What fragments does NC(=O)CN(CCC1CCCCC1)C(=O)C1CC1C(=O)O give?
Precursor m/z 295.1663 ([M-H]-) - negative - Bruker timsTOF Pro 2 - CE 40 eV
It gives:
strong (>30%): 183.1509 [C10H19N2O-] 234.1512 [C14H20NO2-]
medium (5-30%): 84.0461 [C4H6NO-] 122.0244 [C6H4NO2-] 123.0322 [C6H5NO2-] 124.0397 [C6H6NO2-] 128.0350 [C5H6NO3-] 137.0479 [C7H7NO2-] 206.1548 [C13H20NO-] 251.1773 [C14H23N2O2-]
weak (<5%): 81.0351 [C5H5O-] 98.0618 [C5H8NO-] 108.0455 [C6H6NO-] 122.0482 [C6H6N2O-] 123.0560 [C6H7N2O-] 136.0394 [C7H6NO2-] 141.0665 [C6H9N2O2-] 208.1338 [C12H18NO2-] 233.1657 [C14H21N2O-] 250.1452 [C14H20NO3-]
Ion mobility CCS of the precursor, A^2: 176.1
